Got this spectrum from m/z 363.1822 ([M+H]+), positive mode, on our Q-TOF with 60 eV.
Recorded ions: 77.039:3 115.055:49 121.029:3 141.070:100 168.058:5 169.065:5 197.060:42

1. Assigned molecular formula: C21H22N4O2
2. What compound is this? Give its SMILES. O=C(c1ccc(Oc2ccccc2)cc1)N1CCCC(Cn2ccnn2)C1
3. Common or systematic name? 1-(4-phenoxybenzoyl)-3-[(1H-1,2,3-triazol-1-yl)methyl]piperidine
